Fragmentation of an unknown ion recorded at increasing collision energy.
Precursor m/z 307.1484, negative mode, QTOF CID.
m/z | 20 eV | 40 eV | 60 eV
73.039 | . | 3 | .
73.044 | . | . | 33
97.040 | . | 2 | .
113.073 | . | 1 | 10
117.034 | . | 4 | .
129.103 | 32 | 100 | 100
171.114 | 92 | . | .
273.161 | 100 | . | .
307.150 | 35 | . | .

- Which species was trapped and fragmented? [M-H]-
- What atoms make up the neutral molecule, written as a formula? C16H24N2O2S
- Connectivity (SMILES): Cc1ccc(CSCC(=O)NCC(=O)NC(C)(C)C)cc1
